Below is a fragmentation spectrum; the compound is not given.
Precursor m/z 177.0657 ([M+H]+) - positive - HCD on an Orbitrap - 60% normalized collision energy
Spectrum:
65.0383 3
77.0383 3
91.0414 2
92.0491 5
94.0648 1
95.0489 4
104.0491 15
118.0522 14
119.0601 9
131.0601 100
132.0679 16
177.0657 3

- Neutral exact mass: 176.0586
- Which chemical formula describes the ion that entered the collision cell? C9H9N2O2+
- Which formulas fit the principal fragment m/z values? 132.0679 C8H8N2+, 131.0601 C8H7N2+, 118.0522 C7H6N2+
- Label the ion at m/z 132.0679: C8H8N2+
- Loss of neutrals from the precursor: CH2O2 (formic acid (or H2O + CO)) to 131.0601
- Telltale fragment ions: 77.0383 = phenyl
- What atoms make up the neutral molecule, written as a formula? C9H8N2O2
- RDBE: 7
- Groups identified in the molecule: carboxylic acid, benzene ring, imidazole
- SMILES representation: O=C(O)Cn1cnc2ccccc21
